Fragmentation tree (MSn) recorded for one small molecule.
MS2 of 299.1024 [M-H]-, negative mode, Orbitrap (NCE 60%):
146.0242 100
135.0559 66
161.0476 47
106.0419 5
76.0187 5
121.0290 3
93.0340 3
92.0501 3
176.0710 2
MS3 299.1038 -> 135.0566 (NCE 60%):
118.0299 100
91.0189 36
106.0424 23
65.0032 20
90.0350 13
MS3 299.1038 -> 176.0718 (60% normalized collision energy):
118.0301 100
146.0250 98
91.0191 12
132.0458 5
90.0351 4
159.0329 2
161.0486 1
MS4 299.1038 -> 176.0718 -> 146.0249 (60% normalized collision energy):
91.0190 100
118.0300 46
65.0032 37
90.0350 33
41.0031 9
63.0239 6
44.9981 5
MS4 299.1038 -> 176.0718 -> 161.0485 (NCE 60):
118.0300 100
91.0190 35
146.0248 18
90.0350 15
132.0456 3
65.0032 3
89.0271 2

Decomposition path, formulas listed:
C16H15N2O4- -(C9H8O3)-> C7H7N2O-
C16H15N2O4- -(C6H5NO2)-> C10H10NO2- -(C2H6)-> C8H4NO2-
C16H15N2O4- -(C6H5NO2)-> C10H10NO2- -(CH3)-> C9H7NO2-
FORMULA	C16H16N2O4
SMILES	COc1cccc(CN(C)C(=O)c2ccc(C(=O)O)cn2)c1
